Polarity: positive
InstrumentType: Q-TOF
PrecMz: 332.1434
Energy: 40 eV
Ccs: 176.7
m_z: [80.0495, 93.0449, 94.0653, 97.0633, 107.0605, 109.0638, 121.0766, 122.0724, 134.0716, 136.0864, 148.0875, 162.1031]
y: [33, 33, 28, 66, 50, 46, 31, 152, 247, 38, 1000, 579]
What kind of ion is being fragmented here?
[M+H]+
Molecular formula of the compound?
C17H21N3O2S
Inferred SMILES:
Cc1ccc(S(=O)(=O)Cc2nnc(C3CC3)n2C2CC2)c(C)c1
Compound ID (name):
3,4-dicyclopropyl-5-[(2,4-dimethylbenzenesulfonyl)methyl]-4H-1,2,4-triazole
